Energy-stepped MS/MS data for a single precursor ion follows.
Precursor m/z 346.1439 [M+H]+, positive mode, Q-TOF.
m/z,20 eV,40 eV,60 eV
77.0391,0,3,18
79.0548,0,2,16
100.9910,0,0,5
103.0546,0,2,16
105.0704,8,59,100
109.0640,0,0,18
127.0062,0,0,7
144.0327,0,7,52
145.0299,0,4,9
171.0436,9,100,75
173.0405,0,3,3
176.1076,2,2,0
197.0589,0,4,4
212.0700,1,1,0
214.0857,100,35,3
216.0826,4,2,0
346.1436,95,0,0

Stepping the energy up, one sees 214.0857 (C8H13ClN5+) lose its lead to 105.0704 (C8H9+).
Q: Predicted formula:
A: C17H20ClN5O
Q: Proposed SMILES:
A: Cc1ccccc1CC(=O)N1CCN(c2ncnc(N)c2Cl)CC1
